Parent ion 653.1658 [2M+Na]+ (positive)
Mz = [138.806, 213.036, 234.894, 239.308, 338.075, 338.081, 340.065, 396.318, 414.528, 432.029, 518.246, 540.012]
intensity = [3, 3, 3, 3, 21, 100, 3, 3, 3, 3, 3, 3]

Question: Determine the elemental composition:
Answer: C15H14ClN5O
Question: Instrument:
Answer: Bruker timsTOF Pro 2
Question: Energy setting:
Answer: 20 eV
Question: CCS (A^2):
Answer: 269.0
